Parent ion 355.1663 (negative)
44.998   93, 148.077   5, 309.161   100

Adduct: [M+HCOO]-
Formula: C19H22N2O2
Neutral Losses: CH2O2 (formic acid from the adduct) to 309.161
Groups: phenol; urea; benzene ring
Smiles: Cc1cccc(CCNC(=O)N2CCc3ccc(O)cc3C2)c1
Instrument: Orbitrap ID-X
Collision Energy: 20% (normalized)
